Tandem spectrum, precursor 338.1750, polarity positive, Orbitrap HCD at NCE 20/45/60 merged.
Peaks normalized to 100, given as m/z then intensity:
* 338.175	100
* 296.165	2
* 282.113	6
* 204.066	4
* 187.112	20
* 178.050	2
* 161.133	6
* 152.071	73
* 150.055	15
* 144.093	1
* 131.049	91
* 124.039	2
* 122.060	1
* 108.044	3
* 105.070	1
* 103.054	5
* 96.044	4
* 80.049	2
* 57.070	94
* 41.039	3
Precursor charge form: [M+H]+. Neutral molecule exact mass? 337.1678. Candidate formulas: C21H23NO3 (-0.2 ppm), C13H24F5NO3 (+0.3 ppm), C13H27N3O5S (+1.7 ppm), C16H26F3NOS (-3.0 ppm), C18H24FNO4 (-3.6 ppm); 19 CHNOPSFCl formulas within 5 ppm. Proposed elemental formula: C21H23NO3. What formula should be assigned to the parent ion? C21H24NO3+. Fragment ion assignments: 152.071 C8H10NO2+, 131.049 C9H7O+, 57.070 C4H9+. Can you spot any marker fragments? 57.070 = butyl cation. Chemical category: Cinnamic acid amides. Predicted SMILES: CC(C)(C)c1ccc(C=CC(=O)Nc2ccc3c(c2)OCCO3)cc1.
